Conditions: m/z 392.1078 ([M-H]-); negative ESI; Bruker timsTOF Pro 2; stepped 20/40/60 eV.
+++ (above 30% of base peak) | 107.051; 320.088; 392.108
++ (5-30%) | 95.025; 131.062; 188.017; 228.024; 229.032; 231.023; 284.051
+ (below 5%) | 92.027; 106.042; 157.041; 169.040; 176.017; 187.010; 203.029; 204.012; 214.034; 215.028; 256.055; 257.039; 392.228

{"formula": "C21H19N3O3S", "smiles": "Cc1cccc(OC(C)C(=O)Nc2nc(-c3ccc4c(c3)CC(=O)N4)cs2)c1"}
